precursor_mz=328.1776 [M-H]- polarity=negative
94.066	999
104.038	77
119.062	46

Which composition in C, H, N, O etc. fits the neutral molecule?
C17H23N5O2
Best-matching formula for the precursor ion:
C17H22N5O2-
Major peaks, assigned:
119.062 C7H7N2-; 104.038 C6H4N2-; 94.066 C6H8N-
List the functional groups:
amide, lactam, imidazole
Annotated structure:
O=C1CCC(NC(=O)c2cc[nH]c2CC)C(c2nccn2C)N1C
Which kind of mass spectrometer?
Bruker timsTOF Pro 2
CE:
60 eV
CCS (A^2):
182.4
